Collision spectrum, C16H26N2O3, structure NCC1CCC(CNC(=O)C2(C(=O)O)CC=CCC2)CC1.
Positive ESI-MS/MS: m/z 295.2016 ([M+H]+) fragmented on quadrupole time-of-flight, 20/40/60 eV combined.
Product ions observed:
ABUNDANT: [251.2123 [C15H27N2O+] 234.1861 [C15H24NO+] 126.1284 [C8H16N+]]
LESS ABUNDANT: [295.2025 [C16H27N2O3+] 249.1967 [C15H25N2O+] 109.1019 [C8H13+] 81.0708 [C6H9+] 79.0551 [C6H7+]]
CCS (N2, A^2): 169.1
